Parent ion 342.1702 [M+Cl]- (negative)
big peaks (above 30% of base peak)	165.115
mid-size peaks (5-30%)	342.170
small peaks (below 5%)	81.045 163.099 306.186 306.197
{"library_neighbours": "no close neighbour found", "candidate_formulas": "C15H25N5O2 (-0.1 ppm), C13H30N3O3P (-5.5 ppm), C13H24F3N5 (+7.9 ppm); 9 CHNOPSFCl formulas within 10 ppm", "formula": "C15H25N5O2", "precursor_ion": "C15H25ClN5O2-", "fragments": "165.115 C8H13N4-", "smiles": "COC1(CNC(=O)N2CCN(C)C(c3ncc[nH]3)C2)CCC1", "instrument": "Bruker timsTOF Pro 2", "collision_energy": "stepped 20/40/60 eV", "ccs": "181.3"}
